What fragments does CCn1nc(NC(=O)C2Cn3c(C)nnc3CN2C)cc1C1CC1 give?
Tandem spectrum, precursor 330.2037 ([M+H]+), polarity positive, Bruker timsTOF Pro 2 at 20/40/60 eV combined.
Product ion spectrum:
82.0652 (7); 84.0557 (7); 96.0558 (5); 97.0635 (3); 110.0717 (9);
122.0350 (4); 123.0918 (6); 124.0879 (11); 125.0847 (4); 149.1073 (3);
150.0665 (6); 151.0984 (37); 152.1162 (33); 160.0874 (5); 176.1188 (18);
178.0982 (6); 206.1291 (5); 206.1532 (6); 302.2094 (5); 330.2044 (100)
Collision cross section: 183.9
